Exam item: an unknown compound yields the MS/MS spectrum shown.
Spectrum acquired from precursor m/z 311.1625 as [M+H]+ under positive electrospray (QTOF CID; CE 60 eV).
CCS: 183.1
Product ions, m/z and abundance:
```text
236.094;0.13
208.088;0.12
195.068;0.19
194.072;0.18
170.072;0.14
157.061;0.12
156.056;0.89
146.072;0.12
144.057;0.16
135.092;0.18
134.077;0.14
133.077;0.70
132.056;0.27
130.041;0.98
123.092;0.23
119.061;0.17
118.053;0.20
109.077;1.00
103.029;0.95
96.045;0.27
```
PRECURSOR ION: C16H19N6O+
FRAGMENTS: 156.056 C9H6N3+; 133.077 C8H9N2+; 130.041 C7H4N3+; 109.077 C6H9N2+; 103.029 C6H3N2+
FORMULA: C16H18N6O
SMILES: Cc1c(C2C(Nc3ccc(C#N)cn3)CC(=O)N2C)cnn1C
